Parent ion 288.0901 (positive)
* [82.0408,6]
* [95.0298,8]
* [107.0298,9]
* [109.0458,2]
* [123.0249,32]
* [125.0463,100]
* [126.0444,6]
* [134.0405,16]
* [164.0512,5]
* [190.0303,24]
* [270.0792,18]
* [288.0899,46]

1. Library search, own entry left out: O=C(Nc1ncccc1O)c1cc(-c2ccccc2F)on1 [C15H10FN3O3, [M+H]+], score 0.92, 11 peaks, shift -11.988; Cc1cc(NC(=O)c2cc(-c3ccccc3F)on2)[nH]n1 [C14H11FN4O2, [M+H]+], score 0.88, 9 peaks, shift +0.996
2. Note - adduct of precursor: [M+H]+
3. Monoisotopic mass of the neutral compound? 287.0819
4. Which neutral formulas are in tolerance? C13H10FN5O2 (+3.4 ppm), C13H13N5OS (-4.4 ppm), C14H19Cl2NO (-5.4 ppm); 35 CHNOPSFCl formulas within 10 ppm
5. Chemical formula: C13H10FN5O2
6. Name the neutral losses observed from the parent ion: H2O (water) to 270.0792
7. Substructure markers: 109.0458 = fluorobenzyl
8. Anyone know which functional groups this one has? amide; benzene ring; aryl fluoride
9. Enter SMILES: o1nc(C(=O)Nc2n[nH]c(C)n2)cc1-c1ccccc1F
10. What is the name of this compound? 5-(2-fluorophenyl)-N-(5-methyl-1H-1,2,4-triazol-3-yl)-1,2-oxazole-3-carboxamide
11. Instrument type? Bruker timsTOF Pro 2
12. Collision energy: stepped 20/40/60 eV
